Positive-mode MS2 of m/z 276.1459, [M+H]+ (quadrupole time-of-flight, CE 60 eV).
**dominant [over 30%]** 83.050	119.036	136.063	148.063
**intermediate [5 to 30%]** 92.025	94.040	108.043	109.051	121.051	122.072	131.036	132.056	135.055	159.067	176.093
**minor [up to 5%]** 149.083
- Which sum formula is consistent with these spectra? C13H17N5O2
- Can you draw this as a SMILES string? CC1CC1C(=O)OCCCn1cnc2c(N)ncnc21
